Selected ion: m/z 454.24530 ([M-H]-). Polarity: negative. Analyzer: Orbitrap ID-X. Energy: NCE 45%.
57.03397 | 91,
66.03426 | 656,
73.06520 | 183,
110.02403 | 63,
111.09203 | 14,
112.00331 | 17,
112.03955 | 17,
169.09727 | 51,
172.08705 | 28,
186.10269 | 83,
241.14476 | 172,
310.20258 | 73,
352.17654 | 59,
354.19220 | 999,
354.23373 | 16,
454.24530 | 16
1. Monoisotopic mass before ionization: 455.2533
2. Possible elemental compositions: C22H41ClF2NO2P (-1.3 ppm), C24H33N5O4 (-1.5 ppm), C23H36F2N3O2P (+2.8 ppm); 45 CHNOPSFCl formulas within 5 ppm
3. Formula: C24H33N5O4
4. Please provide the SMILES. Cc1cc(N2CCN(C3CC(C(=O)O)N(C(=O)OC(C)(C)C)C3)CC2)n(-c2ccccc2)n1
